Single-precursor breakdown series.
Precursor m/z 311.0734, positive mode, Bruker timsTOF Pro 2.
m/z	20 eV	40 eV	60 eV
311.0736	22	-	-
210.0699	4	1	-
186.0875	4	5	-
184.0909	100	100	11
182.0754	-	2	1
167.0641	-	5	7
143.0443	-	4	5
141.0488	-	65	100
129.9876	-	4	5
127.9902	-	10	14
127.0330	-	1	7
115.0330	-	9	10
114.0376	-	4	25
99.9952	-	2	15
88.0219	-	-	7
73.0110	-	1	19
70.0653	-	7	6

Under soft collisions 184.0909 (C8H14N3S+) leads; under hard collisions 141.0488 (C6H9N2S+) leads.
{"adduct": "[M+H]+", "fragments": "184.0909 C8H14N3S+, 141.0488 C6H9N2S+, 127.9902 C5H3ClNO+, 115.0330 C4H7N2S+, 99.9952 C4H3ClN+", "formula": "C13H15ClN4OS", "smiles": "Cc1csc(N2CCN(C(=O)c3cc(Cl)c[nH]3)CC2)n1", "name": "1-(4-chloro-1H-pyrrole-2-carbonyl)-4-(4-methyl-1,3-thiazol-2-yl)piperazine"}
